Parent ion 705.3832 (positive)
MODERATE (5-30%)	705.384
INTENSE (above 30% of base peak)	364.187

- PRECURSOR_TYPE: [2M+Na]+
- Anyone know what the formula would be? C17H23N7O
- Instrument: Bruker timsTOF Pro 2
- Collision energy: 20/40/60 eV combined
- Collision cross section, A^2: 250.7
